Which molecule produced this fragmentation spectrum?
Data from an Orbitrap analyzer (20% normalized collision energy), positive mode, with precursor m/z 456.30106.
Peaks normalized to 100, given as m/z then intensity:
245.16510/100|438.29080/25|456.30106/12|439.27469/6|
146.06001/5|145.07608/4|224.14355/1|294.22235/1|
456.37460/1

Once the [M+H]+ adduct is accounted for, M = 456.30106 - 1.0073 = 455.2938 Da.
Mass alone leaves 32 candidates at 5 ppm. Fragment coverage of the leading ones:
C30H37N3O +0.3 ppm, 100%
C20H35F2N9O +1.1 ppm, 99%
C22H41N5O3S +1.7 ppm, 99%
The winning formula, C30H37N3O, shows a +0.3 ppm deviation and RDBE 14.
Explaining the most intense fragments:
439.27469 C30H35N2O+, loss of ammonia (H3N)
438.29080 C30H36N3+, loss of water (H2O)
245.16510 C15H21N2O+, loss of C15H17N
146.06001 C9H8NO+, loss of C21H30N2
145.07608 C9H9N2+, loss of C21H29NO
Here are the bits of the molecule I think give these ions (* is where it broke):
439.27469 *C(CN(C(=O)C1CC1c1ccccn1)c1ccc(-c2ccc(CCC)cc2)cc1)C(C)CC
245.16510 *C(CN(*)C(=O)C1CC1c1ccccn1)C(C)CC
146.06001 *C(=O)C1CC1c1ccccn1
What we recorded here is (1R,2R)-2-PCCA, with formula C30H37N3O and SMILES CCCc1ccc(-c2ccc(N(CC(N)C(C)CC)C(=O)C3CC3c3ccccn3)cc2)cc1.
